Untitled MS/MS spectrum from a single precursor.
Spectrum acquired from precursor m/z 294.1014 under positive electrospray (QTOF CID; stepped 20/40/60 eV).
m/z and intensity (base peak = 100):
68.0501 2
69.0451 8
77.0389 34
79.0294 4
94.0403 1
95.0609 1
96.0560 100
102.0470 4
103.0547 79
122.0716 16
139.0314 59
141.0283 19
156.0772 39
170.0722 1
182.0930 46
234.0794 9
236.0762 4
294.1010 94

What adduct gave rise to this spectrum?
[M+H]+
exact_mass_neutral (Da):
293.0931
Dominant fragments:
139.0314 C8H8Cl+, 103.0547 C8H7+, 96.0560 C4H6N3+
m/z 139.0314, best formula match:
C8H8Cl+
Informative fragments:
77.0389 = phenyl
From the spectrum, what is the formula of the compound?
C14H16ClN3O2
What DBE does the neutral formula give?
8
Substructure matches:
ester, methoxy, aniline nitrogen, benzene ring, pyrazole, aryl chloride
Structure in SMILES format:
CC(Nc1ccn(CC(=O)OC)n1)c1ccccc1Cl
Q: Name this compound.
methyl 2-(3-{[1-(2-chlorophenyl)ethyl]amino}-1H-pyrazol-1-yl)acetate
